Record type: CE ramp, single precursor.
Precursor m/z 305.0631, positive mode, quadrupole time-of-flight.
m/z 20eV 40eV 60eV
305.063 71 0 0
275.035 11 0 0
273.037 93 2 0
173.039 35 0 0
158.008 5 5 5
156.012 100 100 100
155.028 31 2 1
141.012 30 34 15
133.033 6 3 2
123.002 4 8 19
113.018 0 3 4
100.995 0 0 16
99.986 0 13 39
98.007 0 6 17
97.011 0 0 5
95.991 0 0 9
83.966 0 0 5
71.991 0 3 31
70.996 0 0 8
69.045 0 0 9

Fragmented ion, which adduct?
[M+H]+
Elemental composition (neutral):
C11H16N2O4S2
Connectivity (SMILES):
COCc1nc(C(=O)NC2(C)CCS(=O)(=O)C2)cs1
